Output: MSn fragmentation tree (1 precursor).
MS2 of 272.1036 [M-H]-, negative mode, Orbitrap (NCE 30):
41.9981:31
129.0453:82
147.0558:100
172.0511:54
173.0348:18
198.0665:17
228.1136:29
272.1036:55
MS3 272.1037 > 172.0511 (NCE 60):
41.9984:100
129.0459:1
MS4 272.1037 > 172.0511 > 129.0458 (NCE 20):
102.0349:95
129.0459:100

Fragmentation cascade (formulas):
C14H14N3O3- -(C5H8O2)-> C9H6N3O- -(CHNO)-> C8H5N2-
Deduce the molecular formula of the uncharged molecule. C14H15N3O3
Elucidated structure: O=C(O)CCCCNC(=O)c1ccc2nccnc2c1
